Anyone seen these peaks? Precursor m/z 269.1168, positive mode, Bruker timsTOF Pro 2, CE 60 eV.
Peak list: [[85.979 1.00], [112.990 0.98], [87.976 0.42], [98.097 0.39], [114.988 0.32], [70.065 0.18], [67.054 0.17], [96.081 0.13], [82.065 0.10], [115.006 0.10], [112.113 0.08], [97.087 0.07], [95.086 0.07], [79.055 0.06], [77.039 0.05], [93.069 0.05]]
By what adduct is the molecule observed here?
[M+H]+
Which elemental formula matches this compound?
C12H17ClN4O
Suggested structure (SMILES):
CC1CCCN(C(=O)c2ncncc2Cl)C1CN
